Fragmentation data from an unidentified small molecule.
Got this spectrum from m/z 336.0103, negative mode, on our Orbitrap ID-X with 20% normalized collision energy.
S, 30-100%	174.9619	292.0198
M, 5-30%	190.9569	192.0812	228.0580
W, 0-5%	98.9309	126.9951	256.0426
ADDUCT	[M-H]-
NEUTRAL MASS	337.0176
FORMULA	C15H12ClNO4S
SMILES	O=C(O)c1cccc2c1N(S(=O)(=O)c1ccccc1Cl)CC2
